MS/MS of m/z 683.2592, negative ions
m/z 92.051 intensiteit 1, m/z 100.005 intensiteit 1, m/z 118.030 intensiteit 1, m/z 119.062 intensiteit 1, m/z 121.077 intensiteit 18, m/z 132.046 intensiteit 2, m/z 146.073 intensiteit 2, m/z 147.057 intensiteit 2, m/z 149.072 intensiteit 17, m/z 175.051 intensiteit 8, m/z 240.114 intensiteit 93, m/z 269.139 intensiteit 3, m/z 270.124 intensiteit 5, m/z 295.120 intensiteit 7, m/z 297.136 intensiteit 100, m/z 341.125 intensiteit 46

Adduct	[2M-H]-
Neutral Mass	342.1328
Formula	C17H18N4O4
Groups	carboxylic acid; amide; benzene ring; pyrazole
Smiles	O=C(O)CNC(=O)c1ccc(NC(=O)c2cnn3c2CCCC3)cc1
Instrument	Bruker timsTOF Pro 2
Collision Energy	60 eV
Ccs	257.9
